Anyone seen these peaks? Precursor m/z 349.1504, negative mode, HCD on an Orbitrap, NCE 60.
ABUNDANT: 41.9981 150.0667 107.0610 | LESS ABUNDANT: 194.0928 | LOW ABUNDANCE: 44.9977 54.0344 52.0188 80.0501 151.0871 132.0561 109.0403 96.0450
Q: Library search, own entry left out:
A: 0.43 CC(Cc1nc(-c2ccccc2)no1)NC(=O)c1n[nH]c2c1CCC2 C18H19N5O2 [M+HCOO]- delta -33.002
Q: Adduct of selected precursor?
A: [M+HCOO]-
Q: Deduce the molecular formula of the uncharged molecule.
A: C15H20N4O3
Q: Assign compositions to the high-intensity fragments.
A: 194.0928 C9H12N3O2-; 150.0667 C7H8N3O-; 107.0610 C6H7N2-; 54.0344 C3H4N-; 41.9981 CNO-
Q: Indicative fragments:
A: 41.9981 = cyanate
Q: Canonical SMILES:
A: O=C(NCc1c(C)noc1C)c1n[nH]c2c1CC(C)OC2C
